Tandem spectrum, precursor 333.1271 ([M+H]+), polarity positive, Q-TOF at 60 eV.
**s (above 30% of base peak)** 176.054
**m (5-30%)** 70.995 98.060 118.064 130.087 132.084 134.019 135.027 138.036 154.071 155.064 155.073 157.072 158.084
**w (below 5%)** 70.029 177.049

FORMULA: C17H20N2O3S
SMILES: C1COC(C(=O)OC)CN1Cc1cnc(-c2ccc(C)cc2)s1
